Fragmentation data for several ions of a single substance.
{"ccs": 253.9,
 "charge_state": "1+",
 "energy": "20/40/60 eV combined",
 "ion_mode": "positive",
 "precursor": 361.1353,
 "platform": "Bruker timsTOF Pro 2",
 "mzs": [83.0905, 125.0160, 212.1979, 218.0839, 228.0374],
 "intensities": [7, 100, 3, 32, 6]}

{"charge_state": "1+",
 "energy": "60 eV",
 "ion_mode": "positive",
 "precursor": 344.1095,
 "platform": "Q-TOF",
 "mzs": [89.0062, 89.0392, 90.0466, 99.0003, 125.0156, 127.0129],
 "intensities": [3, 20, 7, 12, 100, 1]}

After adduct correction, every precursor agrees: 343.1015 from 361.1353 as [M+NH4]+, 343.1022 from 344.1095 as [M+H]+.
FORMULA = C16H22ClNO3S
FRAGMENTS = from the [M+NH4]+ precursor, 218.0839 C9H16NO3S+, 125.0160 C7H6Cl+
SMILES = CCN(Cc1cccc(Cl)c1)C(=O)C(C)(C)S(=O)(=O)C1CC1
